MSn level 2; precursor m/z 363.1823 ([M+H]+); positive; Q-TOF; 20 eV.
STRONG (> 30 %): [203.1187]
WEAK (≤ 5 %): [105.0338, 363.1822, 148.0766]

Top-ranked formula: C21H22N4O2
Write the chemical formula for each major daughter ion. 203.1187 C12H15N2O+
Assigned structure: O=C(c1ccccc1)N1CCN(CCc2nc3ccccc3c(=O)[nH]2)CC1
